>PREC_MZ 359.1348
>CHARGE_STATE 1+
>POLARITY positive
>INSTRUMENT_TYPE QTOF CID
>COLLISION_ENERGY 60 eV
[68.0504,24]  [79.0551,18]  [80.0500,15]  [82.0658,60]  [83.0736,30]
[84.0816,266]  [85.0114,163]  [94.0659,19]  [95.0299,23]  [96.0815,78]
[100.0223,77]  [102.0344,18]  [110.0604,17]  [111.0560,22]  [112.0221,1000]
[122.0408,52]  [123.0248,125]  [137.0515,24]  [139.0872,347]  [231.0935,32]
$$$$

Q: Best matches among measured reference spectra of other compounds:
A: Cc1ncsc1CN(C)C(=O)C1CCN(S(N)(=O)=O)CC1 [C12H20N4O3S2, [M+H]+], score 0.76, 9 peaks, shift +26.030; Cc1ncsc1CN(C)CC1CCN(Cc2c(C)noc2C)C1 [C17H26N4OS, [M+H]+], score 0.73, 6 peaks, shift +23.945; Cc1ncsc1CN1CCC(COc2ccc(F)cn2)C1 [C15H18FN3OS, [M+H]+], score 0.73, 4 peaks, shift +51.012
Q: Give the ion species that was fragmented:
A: [M+H]+
Q: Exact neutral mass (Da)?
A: 358.1264
Q: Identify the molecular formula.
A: C18H19FN4OS
Q: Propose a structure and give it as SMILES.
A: Cc1ncsc1CN1CCCCC1c1nnc(-c2ccccc2F)o1
